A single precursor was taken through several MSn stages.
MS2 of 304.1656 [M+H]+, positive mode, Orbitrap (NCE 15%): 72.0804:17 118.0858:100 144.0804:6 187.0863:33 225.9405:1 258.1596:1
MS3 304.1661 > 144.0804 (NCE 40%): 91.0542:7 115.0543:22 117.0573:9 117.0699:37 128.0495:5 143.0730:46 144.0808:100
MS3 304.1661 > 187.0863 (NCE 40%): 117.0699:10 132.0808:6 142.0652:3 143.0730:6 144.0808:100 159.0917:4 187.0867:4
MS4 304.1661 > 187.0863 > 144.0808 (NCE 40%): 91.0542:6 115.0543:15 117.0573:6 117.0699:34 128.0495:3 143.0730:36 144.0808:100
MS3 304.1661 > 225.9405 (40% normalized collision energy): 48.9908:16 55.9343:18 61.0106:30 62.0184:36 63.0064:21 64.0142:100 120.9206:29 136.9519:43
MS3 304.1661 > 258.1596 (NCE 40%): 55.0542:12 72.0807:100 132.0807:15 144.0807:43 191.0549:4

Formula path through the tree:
C16H22N3O3+ -(C6H12N2O3)-> C10H10N+
C16H22N3O3+ -(C5H11NO2)-> C11H11N2O+ -(CHNO)-> C10H10N+
C16H22N3O3+ -(CH2O2)-> C15H20N3O+
1. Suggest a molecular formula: C16H21N3O3
2. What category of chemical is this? Organic acids and derivatives / Carboxylic acids and derivatives
3. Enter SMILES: CC(C)C(NC(=O)NCCc1c[nH]c2ccccc12)C(=O)O
